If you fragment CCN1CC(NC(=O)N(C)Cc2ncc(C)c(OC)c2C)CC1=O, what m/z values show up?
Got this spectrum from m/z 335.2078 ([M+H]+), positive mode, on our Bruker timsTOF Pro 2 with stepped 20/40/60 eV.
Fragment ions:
77.039 9
91.055 5 C7H7+
93.071 12
120.082 34 C8H10N+
150.092 52 C9H12NO+
181.134 100 C10H17N2O+
CCS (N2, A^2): 184.2
